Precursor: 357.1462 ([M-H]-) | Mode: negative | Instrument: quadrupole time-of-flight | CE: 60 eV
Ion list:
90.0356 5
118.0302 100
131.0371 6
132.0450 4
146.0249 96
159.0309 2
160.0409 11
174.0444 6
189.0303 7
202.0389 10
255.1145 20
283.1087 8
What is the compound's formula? C19H22N2O5. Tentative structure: COc1cc2cc(C(=O)N3CCC4(C(=O)O)CCCC34)[nH]c2cc1OC.
